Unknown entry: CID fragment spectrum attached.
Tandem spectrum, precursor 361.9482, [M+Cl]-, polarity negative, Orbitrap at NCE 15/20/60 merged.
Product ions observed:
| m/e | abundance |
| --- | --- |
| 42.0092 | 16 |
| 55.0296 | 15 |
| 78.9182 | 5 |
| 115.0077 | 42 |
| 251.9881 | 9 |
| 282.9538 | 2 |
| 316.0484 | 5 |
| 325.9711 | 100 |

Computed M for [M+Cl]-: 361.9482 - 34.9694 = 326.9788
Allowing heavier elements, C10H10BrN5OS fits at -0.4 ppm (RDBE 8).
Observed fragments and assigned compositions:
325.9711 C10H9BrN5OS-, loss of hydrogen chloride (ClH)
115.0077 C2H3N4S-, loss of C8H7BrClNO
78.9182 Br-, loss of C10H10ClN5OS; bromide
These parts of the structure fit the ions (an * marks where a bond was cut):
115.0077 *Sc1nnnn1C
Pretty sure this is Cn1nnnc1SCC(=O)Nc1cccc(Br)c1 - formula checks out as C10H10BrN5OS.
